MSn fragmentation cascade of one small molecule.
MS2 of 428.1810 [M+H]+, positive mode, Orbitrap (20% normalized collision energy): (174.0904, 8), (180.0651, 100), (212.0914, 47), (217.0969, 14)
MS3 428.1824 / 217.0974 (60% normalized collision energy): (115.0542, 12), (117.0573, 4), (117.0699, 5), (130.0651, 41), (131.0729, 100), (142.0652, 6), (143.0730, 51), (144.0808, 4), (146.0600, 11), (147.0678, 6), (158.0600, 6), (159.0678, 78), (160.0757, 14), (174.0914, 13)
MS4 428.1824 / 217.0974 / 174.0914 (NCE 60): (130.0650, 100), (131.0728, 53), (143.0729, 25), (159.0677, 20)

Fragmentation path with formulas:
C22H26N3O6+, minus C10H13NO4 gives C12H13N2O2+, minus CHNO gives C11H12NO+
Elemental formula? C22H25N3O6
Likely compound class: Benzoic acids and derivatives
Propose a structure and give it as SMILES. COC(=O)c1cc(OC)c(OC)cc1NC(=O)NCCc1c[nH]c2ccc(OC)cc12
Compound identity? methyl 4,5-dimethoxy-2-({[2-(5-methoxy-1H-indol-3-yl)ethyl]carbamoyl}amino)benzoate
